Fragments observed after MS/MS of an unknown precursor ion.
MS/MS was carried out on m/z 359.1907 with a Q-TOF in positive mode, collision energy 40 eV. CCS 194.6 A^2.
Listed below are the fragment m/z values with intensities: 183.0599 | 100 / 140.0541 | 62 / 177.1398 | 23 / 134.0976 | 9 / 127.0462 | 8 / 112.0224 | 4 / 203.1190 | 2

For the [M+H]+ case the neutral comes to 359.1907 - 1.0073 = 358.1834 Da.
Tolerance 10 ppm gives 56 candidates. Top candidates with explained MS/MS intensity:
C16H27FN4O2S -1.3 ppm, 100%
C19H26N4OS +1.9 ppm, 100%
C11H22N10O4 +2.4 ppm, 65%
C17H31N2O2PS -2.7 ppm, 100%
C18H31ClN2OS -3.2 ppm, 99%
Rather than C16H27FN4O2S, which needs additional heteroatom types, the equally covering C19H26N4OS is selected (+1.9 ppm, RDBE 9).
Peak-by-peak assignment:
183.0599 C8H11N2OS+, loss of C11H16N2
177.1398 C11H17N2+, loss of C8H10N2OS
140.0541 C7H10NS+, loss of C12H17N3O
134.0976 C9H12N+, loss of C10H15N3OS
127.0462 C6H9NS+, loss of C13H18N3O
112.0224 C5H6NS+, loss of C14H21N3O
Correct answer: Cc1cnc(C(C)CNC(=O)N2CCN(c3ccccc3C)CC2)s1 with formula C19H26N4OS
